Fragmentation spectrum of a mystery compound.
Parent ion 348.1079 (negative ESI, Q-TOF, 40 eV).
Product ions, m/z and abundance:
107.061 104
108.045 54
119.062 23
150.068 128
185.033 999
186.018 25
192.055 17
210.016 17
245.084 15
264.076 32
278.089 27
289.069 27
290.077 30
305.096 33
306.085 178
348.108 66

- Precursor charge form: [M-H]-
- Formula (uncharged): C16H14F3N5O
- What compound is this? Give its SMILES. N#Cc1ccc(C(F)(F)F)c(N2CCC(c3cc(O)nc(N)n3)C2)c1
